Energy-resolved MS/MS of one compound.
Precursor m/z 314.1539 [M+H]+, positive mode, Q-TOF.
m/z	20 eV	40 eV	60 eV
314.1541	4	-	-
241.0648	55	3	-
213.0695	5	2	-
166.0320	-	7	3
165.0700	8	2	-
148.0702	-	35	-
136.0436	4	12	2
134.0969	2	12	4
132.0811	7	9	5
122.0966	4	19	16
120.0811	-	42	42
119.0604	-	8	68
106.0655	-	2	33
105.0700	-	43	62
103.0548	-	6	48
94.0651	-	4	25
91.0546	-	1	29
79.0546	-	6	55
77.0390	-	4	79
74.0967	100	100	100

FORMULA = C14H23N3O3S
SMILES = CCc1cccc(NC(=O)CNS(=O)(=O)N(CC)CC)c1
